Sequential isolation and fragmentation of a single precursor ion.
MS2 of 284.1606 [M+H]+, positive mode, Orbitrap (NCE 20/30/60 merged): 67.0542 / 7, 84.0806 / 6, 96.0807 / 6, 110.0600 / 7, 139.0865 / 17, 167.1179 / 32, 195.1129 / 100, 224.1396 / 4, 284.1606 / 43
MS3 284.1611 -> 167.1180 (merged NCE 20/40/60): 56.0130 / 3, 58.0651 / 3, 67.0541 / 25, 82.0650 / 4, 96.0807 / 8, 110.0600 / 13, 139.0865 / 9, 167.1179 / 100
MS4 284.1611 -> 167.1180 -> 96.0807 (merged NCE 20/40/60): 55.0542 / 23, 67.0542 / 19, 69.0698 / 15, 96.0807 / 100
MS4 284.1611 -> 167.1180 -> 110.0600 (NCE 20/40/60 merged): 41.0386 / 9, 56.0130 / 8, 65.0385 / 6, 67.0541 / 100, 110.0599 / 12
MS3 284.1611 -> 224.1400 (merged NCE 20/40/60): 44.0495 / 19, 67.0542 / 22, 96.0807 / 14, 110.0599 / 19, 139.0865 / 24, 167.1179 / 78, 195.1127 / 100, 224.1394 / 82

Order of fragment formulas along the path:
C13H22N3O4+ -(C4H7NO3)-> C9H15N2O+ -(C3H5NO)-> C6H10N+
C13H22N3O4+ -(C4H7NO3)-> C9H15N2O+ -(C3H7N)-> C6H8NO+
C13H22N3O4+ -(C2H4O2)-> C11H18N3O2+
{"formula": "C13H21N3O4", "smiles": "COCC(=O)NCCCN1C(=O)NC2(CCCC2)C1=O"}
